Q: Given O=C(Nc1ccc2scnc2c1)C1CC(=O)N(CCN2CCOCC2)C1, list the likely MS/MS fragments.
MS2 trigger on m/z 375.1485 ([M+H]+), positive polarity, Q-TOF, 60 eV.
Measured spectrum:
82.0655:40[C5H8N+] 110.0602:100[C6H8NO+] 149.0169:23[C7H5N2S+] 151.0330:10[C7H7N2S+] 163.0327:48[C8H7N2S+] 177.0121:11[C8H5N2OS+] 199.0330:7[C11H7N2S+] 205.0433:29[C10H9N2OS+] 217.0431:8[C11H9N2OS+] 231.0591:10[C12H11N2OS+] 245.0382:7[C12H9N2O2S+] 288.0806:7[C14H14N3O2S+]
CCS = 187.4
